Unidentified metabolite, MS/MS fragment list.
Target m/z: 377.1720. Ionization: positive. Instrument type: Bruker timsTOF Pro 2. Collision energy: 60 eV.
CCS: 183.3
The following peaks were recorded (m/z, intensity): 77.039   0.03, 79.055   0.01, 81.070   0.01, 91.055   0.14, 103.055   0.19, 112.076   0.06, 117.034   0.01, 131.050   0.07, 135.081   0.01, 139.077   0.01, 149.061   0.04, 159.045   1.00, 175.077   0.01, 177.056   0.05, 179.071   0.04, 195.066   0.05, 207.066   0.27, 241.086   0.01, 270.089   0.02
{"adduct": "[M+H]+", "formula": "C19H24N2O6", "groups": "lactone, amide, phenol, methoxy, benzene ring", "smiles": "COc1c(C)c2c(c(O)c1CC=C(C)CCC(=O)NCC(N)=O)C(=O)OC2", "name": "N-(carbamoylmethyl)-6-(4-hydroxy-6-methoxy-7-methyl-3-oxo-1,3-dihydro-2-benzofuran-5-yl)-4-methylhex-4-enamide"}
